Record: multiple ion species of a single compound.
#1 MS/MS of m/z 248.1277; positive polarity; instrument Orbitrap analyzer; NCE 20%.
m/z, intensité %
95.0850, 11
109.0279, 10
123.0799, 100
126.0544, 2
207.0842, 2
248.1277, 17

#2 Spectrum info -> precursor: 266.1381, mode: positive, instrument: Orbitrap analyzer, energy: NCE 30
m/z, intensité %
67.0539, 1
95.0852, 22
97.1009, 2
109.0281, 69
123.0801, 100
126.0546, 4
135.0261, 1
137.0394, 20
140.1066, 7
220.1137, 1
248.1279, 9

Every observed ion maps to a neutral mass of 265.1310 from 248.1277 as [M+H-H2O]+, 265.1308 from 266.1381 as [M+H]+.
Which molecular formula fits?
C14H19NO4
Annotated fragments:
from the [M+H-H2O]+ precursor, 123.0799 C8H11O+; 109.0279 C6H5O2+; 95.0850 C7H11+
Best-matching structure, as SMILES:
Cc1occc1C(=O)NC1CCCCCC1C(=O)O
